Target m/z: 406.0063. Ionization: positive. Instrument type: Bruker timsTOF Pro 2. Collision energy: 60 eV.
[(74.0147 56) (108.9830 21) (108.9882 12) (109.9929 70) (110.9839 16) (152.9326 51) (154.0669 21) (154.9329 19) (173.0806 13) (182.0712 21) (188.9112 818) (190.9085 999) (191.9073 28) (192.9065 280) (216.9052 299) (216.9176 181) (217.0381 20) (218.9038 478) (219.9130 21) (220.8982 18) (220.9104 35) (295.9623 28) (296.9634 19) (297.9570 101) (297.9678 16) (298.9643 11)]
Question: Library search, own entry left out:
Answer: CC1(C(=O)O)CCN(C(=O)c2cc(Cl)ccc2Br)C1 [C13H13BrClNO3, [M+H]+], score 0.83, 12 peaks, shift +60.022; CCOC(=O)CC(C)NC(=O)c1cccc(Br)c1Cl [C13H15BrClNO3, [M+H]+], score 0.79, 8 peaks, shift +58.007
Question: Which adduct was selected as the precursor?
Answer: [M+H]+
Question: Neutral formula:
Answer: C16H13BrClN5O
Question: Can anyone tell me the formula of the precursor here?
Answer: C16H14BrClN5O+
Question: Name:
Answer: 4-bromo-3-chloro-N-[3-methyl-1-(6-methylpyridazin-3-yl)-1H-pyrazol-5-yl]benzamide
Question: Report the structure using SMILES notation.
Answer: Cc1ccc(-n2nc(C)cc2NC(=O)c2ccc(Br)c(Cl)c2)nn1
